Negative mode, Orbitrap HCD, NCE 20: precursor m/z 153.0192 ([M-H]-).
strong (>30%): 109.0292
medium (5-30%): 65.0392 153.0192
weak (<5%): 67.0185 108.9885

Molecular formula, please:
C7H6O4
Structure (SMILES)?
O=C(O)c1cc(O)cc(O)c1
Proper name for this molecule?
3,5-DIHYDROXYBENZOIC ACID
